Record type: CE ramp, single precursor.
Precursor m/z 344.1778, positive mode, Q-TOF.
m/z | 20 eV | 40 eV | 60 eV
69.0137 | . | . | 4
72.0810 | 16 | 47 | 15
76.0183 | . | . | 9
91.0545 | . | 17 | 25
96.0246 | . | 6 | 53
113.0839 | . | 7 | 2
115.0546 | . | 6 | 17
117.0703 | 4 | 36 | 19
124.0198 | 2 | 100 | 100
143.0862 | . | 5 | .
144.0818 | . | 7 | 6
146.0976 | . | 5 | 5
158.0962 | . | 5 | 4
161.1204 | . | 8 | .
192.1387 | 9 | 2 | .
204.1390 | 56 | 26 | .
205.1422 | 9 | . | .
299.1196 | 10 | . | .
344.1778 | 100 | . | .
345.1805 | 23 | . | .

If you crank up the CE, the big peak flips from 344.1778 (C19H23FN3O2+) to 124.0198 (C6H3FNO+).
Adduct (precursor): [M+H]+
Chemical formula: C19H22FN3O2
Top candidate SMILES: CCN1CCOC(CNC(=O)c2ccncc2F)C1c1ccccc1
